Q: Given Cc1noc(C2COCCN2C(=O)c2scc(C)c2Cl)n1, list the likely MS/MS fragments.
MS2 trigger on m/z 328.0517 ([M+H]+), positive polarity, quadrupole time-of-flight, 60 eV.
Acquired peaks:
158.9671=999 C6H4ClOS+,130.9721=215 C5H4ClS+,86.9995=191,78.9403=110,94.9953=92 C5H3S+,96.0033=62 C5H4S+,68.9793=38,70.9949=23
CCS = 167.7
